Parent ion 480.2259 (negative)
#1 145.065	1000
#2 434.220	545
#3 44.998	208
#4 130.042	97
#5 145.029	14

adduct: [M+HCOO]-
candidate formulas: C24H29N5O3 (+1.5 ppm), C14H35F2N7O2S2 (+3.5 ppm), C18H31F2N5O5 (-3.7 ppm), C19H29F4N5O2 (+4.5 ppm); 49 CHNOPSFCl formulas within 5 ppm
formula: C24H29N5O3
precursor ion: C25H30N5O5-
fragments: 434.220 C24H28N5O3-, 145.065 C10H9O-
smiles: CCc1ccc2occ(C(=O)NC3CCCN(c4cc(N5CCOCC5)ncn4)C3)c2c1
instrument: Orbitrap ID-X
collision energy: stepped or merged NCE 15/20/60
